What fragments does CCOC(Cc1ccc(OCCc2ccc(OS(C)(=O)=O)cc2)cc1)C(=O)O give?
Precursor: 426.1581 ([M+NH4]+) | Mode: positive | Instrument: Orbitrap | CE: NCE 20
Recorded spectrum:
ms2 <- data.frame(mzs = c(120.056, 199.043, 227.074, 317.085, 335.096, 363.088, 363.128),
  intensities = c(2, 100, 3, 4, 13, 7, 16))
